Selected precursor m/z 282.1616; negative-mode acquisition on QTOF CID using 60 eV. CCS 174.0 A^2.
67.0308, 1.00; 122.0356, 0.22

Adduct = [M-H]-
Candidate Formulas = C9H23ClFN7 (+0.4 ppm), C17H21N3O (+1.5 ppm), C9H25N5O3S (+3.8 ppm), C15H26NO2P (-4.4 ppm); 15 CHNOPSFCl formulas within 10 ppm
Formula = C17H21N3O
Fragments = 122.0356 C5H4N3O-; 67.0308 C3H3N2-
Smiles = Cc1ccc(C2(CNC(=O)c3cc[nH]n3)CCC2)cc1C
